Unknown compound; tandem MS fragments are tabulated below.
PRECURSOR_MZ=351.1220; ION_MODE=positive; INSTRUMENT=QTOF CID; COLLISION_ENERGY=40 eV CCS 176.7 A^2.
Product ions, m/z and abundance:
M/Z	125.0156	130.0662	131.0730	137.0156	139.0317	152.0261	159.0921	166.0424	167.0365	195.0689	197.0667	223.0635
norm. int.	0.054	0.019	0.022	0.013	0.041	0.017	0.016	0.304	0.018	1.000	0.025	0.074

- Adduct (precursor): [M+H]+
- Elemental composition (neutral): C16H19ClN4O3
- Propose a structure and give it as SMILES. COCCc1noc(CN2CCNC(=O)C2c2ccccc2Cl)n1
